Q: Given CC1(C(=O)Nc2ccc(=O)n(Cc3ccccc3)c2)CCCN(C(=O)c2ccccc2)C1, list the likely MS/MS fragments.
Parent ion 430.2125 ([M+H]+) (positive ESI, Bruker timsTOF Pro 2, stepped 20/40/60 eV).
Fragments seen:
[65.0387,22][C5H5+] [77.0386,52][C6H5+] [91.0543,1000][C7H7+] [105.0337,362][C7H5O+] [202.1231,144][C13H16NO+] [230.1179,40][C14H16NO2+] [430.2130,852][C26H28N3O3+]
Collision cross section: 206.8
